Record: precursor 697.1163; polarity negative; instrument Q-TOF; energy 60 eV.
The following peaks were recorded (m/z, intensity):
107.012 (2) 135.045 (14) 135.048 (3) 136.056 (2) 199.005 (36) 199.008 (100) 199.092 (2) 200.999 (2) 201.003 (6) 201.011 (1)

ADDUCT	[2M-H]-
NEUTRAL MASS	349.0620
PRECURSOR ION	C32H29N2O12S2-
FORMULA	C16H15NO6S
SMILES	O=C(O)C(NS(=O)(=O)c1ccc2c(c1)OCCO2)c1ccccc1
